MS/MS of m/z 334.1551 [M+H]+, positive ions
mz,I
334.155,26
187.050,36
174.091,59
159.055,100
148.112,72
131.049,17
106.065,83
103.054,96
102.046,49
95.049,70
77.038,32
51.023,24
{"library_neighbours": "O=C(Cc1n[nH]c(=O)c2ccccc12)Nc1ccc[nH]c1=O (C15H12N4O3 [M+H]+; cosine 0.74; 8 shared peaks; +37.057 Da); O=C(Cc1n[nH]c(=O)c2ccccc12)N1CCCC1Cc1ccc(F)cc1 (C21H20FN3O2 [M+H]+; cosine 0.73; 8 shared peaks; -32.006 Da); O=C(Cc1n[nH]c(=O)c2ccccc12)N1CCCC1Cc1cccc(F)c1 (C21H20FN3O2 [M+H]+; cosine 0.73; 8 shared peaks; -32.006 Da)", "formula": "C20H19N3O2", "smiles": "CC1Cc2ccccc2N(C(=O)Cc2n[nH]c(=O)c3ccccc23)C1", "instrument": "Orbitrap ID-X, MSn scans merged into one pseudo-MS2", "collision_energy": "NCE 20/30/40/60 merged"}
